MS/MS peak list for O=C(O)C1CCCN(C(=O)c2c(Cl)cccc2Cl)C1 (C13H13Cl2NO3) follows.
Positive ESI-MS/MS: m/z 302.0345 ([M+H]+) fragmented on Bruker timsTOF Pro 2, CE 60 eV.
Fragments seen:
144.9610 100
172.9611 62
108.9841 44
